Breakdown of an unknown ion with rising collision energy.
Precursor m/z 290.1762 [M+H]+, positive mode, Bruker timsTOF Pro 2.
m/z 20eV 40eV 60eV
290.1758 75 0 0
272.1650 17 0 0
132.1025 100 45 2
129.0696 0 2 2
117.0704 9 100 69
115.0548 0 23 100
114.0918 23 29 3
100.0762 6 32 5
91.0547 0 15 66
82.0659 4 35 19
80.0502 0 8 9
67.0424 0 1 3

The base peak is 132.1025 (C6H14NO2+) when the collision energy is low and 115.0548 (C9H7+) when it is high.
- Annotate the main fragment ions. 272.1650 C17H22NO2+; 132.1025 C6H14NO2+; 117.0704 C9H9+; 115.0548 C9H7+; 114.0918 C6H12NO+; 100.0762 C5H10NO+; 91.0547 C7H7+; 82.0659 C5H8N+
- Formula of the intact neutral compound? C17H23NO3
- Library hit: 1-[(2S,4S)-2-(hydroxymethyl)-4-methoxypyrrolidin-1-yl]-5-phenylpent-4-en-1-one
- 2D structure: c1ccccc1C=CCCC(=O)N1CC(OC)CC1CO
